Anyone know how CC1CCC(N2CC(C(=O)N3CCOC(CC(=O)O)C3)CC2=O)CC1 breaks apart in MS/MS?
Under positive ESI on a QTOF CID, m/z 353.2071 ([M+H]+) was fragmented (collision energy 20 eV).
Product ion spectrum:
30-100%: 126.128 [C8H16N+]; 257.114 [C11H17N2O5+]; 353.208 [C18H29N2O5+] | 5-30%: 128.071 [C6H10NO2+]; 228.087 [C10H14NO5+]; 239.103 [C11H15N2O4+] | 0-5%: 197.092 [C9H13N2O3+]
Collision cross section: 186.5
